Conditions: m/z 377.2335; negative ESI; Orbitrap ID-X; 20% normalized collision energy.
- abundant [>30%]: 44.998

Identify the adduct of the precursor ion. [M+HCOO]-. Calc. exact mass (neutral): 332.2351. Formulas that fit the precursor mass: C21H32O3 (+0.5 ppm), C19H34F2S (+1.1 ppm), C14H32N6OS (-1.6 ppm), C18H33FO4 (-3.0 ppm), C16H33ClN4O (+3.0 ppm); 6 CHNOPSFCl formulas within 5 ppm. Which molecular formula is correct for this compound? C21H32O3. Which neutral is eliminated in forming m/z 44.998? C21H32O3. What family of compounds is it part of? Lactones / Gamma butyrolactones. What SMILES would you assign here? C(=CC#CCCCCCCCCC1C(=O)OC(C)C1O)CCC=C.
